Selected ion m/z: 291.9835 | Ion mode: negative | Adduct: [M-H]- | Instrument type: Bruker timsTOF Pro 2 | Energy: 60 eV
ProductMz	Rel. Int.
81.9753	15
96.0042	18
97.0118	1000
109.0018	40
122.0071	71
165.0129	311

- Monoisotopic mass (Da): 292.9904
- Suggest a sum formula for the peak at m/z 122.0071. C6H4NS-
- What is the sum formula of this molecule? C9H6F3N3OS2
- What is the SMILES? Cc1ccc(C(=O)Nc2nnc(C(F)(F)F)s2)s1
